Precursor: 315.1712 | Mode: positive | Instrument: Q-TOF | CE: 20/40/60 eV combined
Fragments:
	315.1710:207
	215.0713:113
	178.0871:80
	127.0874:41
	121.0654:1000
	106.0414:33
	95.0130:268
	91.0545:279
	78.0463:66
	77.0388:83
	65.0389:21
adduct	[M+H-H2O]+
formula	C18H24N2O4
smiles	O=C(C1COCCO1)N1CCN(Cc2ccc3c(c2)CCO3)CC1
